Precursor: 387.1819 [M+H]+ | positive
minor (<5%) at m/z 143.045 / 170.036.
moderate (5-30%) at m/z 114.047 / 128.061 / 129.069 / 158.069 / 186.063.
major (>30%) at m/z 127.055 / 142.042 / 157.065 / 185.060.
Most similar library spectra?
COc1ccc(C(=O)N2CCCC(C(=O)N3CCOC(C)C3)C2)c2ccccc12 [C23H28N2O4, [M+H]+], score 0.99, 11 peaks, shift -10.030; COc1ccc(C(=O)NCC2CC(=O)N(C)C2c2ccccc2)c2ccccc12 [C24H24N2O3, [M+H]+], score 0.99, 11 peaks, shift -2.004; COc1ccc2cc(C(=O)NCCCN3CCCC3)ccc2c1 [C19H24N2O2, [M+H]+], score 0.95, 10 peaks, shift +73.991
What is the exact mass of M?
386.1743
Formula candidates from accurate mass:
C23H22N4O2 (+0.9 ppm), C18H28FN2O4P (-6.3 ppm), C16H27N4O5P (+7.0 ppm), C19H18N10 (+7.9 ppm); 91 CHNOPSFCl formulas within 10 ppm
Which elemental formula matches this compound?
C23H22N4O2
Which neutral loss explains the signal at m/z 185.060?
C11H14N4
Which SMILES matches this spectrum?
COc1ccc(C(=O)N2CCC(c3nnc4ccccn34)CC2)c2ccccc12
Identified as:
1-(4-methoxynaphthalene-1-carbonyl)-4-{[1,2,4]triazolo[4,3-a]pyridin-3-yl}piperidine
Instrument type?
Bruker timsTOF Pro 2
Collision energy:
60 eV
CCS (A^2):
194.0
